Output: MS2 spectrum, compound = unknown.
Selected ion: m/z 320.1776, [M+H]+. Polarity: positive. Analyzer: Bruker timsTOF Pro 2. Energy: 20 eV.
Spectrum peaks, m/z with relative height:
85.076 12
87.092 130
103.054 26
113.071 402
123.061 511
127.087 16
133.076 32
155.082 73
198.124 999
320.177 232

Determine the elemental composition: C17H22FN3O2
Assigned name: N-cyclopropyl-2-{4-[1-(3-fluorophenyl)ethyl]piperazin-1-yl}-2-oxoacetamide
Structure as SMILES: CC(c1cccc(F)c1)N1CCN(C(=O)C(=O)NC2CC2)CC1
